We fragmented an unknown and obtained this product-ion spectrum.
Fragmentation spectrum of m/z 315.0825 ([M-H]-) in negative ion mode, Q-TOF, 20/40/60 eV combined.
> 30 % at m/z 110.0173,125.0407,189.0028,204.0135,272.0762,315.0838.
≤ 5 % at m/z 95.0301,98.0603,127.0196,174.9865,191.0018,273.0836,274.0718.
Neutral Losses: CHNO (isocyanic acid) to 272.0762
Formula: C13H17FN2O4S
Smiles: COc1cc(S(=O)(=O)N2CC(C)C(C(N)=O)C2)ccc1F
Name: (3S,4S)-1-(4-fluoro-3-methoxybenzenesulfonyl)-4-methylpyrrolidine-3-carboxamide
